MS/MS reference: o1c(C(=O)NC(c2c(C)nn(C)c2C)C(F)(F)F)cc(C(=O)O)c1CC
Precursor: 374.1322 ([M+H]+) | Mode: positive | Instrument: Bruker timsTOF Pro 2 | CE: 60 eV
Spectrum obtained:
191.080 / 1.000 = C8H10F3N2+; 171.073 / 0.094; 167.035 / 0.128 = C8H7O4+; 150.054 / 0.021 = C8H8NO2+; 141.083 / 0.966; 130.047 / 0.027; 111.092 / 0.034 = C6H11N2+; 109.077 / 0.020 = C6H9N2+; 109.026 / 0.048; 103.036 / 0.027; 89.020 / 0.036; 83.030 / 0.024
CCS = 188.9
